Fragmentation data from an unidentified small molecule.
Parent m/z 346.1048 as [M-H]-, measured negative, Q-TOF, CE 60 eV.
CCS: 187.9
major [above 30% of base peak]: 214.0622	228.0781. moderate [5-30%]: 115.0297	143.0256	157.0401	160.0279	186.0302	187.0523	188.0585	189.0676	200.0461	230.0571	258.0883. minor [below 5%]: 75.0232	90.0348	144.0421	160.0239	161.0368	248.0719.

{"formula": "C16H17N3O6", "smiles": "CCn1c(=O)[nH]c2cc(C(=O)N3CCOC(C(=O)O)C3)ccc2c1=O"}
